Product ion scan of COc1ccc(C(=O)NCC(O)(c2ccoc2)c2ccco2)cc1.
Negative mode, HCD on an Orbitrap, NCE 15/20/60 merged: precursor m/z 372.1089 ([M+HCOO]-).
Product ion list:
> 41.9979 (0.03)
> 44.9976 (0.94)
> 67.0181 (0.07)
> 123.0314 (0.11)
> 150.0183 (0.03)
> 159.0311 (0.03)
> 174.0545 (0.05)
> 200.0336 (0.07)
> 214.0491 (0.04)
> 215.0570 (0.05)
> 258.0751 (1.00)
> 326.1012 (0.62)
